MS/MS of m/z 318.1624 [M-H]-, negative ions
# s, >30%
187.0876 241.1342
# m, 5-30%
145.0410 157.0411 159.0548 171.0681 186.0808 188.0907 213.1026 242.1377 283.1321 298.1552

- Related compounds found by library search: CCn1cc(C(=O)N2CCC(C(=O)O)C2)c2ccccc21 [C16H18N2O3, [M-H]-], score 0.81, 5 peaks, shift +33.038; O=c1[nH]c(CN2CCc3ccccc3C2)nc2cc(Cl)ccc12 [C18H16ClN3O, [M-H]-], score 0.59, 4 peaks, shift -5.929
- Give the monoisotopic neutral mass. 319.1696
- Which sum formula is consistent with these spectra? C17H22FN3O2
- Losses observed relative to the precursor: FH (hydrogen fluoride) to 298.1552
- functional_groups: amide, lactam, aniline nitrogen, benzene ring, pyrrolidine, aryl fluoride
- SMILES: c1(NC(=O)C2CCCC(=O)N2C)c(F)cccc1N1CCCC1
- Instrument: Bruker timsTOF Pro 2
- Collision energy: 40 eV
- Collision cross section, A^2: 185.3
